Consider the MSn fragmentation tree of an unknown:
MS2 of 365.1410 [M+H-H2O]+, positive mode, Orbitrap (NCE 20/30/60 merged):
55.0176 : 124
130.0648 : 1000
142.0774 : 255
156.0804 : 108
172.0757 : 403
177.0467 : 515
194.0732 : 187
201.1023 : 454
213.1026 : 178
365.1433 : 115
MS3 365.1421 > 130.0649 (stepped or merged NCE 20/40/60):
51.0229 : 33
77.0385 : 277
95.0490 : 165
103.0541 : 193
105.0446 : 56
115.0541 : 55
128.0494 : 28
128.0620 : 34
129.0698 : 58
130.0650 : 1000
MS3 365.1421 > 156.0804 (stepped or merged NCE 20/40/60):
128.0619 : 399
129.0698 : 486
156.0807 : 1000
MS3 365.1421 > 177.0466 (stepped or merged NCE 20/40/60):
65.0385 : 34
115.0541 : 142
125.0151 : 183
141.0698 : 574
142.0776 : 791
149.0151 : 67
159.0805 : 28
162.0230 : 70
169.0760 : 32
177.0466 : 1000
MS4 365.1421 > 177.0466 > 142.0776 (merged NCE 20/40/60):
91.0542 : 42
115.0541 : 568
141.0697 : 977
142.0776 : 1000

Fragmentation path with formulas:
C22H22ClN2O+ -(C13H14ClNO)-> C9H8N+
C22H22ClN2O+ -(C11H12ClNO)-> C11H10N+
C22H22ClN2O+ -(C11H12N2O)-> C11H10Cl+ -(Cl)-> C11H10+
Question: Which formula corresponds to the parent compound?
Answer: C22H23ClN2O2
Question: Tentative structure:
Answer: c1cc(C2(O)CCN(C(=O)CCc3c[nH]c4ccccc34)CC2)ccc1Cl
